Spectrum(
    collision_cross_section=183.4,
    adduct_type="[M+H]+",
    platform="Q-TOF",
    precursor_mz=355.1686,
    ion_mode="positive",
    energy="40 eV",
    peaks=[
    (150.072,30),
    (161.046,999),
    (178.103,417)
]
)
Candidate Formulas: C12H24ClF5N4 (+1.0 ppm), C17H23F5O2 (-1.4 ppm), C10H26N8O2S2 (-1.9 ppm), C18H19FN6O (+2.5 ppm), C19H24F2O4 (-8.3 ppm); 60 CHNOPSFCl formulas within 10 ppm
Formula: C18H19FN6O
Precursor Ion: C18H20FN6O+
Rdbe: 12
Smiles: C1CC(NC(=O)Nc2nc3ccccn3n2)CN(c2ccccc2F)C1
